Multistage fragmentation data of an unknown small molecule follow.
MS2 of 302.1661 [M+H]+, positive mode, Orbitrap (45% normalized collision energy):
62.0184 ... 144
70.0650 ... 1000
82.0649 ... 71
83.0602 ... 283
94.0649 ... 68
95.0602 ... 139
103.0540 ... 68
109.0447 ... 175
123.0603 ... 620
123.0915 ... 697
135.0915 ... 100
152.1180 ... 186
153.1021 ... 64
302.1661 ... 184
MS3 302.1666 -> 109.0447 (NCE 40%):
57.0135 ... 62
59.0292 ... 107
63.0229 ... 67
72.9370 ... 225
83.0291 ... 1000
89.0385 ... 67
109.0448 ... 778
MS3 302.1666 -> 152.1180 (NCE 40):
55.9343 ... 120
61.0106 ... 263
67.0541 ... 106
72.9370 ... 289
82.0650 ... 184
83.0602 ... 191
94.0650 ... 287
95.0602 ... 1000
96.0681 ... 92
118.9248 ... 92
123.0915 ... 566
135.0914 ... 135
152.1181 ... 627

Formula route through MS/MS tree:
C17H21FN3O+ -(C10H15N3O)-> C7H6F+
C17H21FN3O+ -(C9H7FO)-> C8H14N3+
Neutral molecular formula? C17H20FN3O
SMILES: c1cnc(C)n1CC1CN(C(=O)CCc2ccccc2F)C1
